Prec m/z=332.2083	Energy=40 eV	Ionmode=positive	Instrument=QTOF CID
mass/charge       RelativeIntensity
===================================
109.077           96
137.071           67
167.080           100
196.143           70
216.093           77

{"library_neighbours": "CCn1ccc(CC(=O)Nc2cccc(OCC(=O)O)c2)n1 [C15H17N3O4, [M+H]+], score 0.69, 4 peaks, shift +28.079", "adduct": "[M+H]+", "formula": "C17H25N5O2", "fragments": "196.143 C10H18N3O+, 137.071 C7H9N2O+, 109.077 C6H9N2+", "rdbe": "8", "smiles": "Cc1c(-c2cc(CN3CCCC(CC(N)=O)CC3)on2)cnn1C"}
